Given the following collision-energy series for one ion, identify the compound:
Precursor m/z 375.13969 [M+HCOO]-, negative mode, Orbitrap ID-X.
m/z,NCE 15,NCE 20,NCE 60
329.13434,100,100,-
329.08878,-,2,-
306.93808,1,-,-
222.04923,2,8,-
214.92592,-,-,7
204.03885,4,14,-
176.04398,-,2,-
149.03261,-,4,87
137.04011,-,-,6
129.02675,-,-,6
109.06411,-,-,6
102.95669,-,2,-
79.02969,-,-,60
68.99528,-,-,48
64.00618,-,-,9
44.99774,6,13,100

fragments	329.13434 C13H16F3N6O-, 204.03885 C7H5F3N3O-, 149.03261 C5H4F3N2-, 79.02969 C4H3N2-, 68.99528 CF3-
formula	C13H17F3N6O
smiles	CCc1nn(C)cc1NC(=O)NCc1cc(C(F)(F)F)nn1C
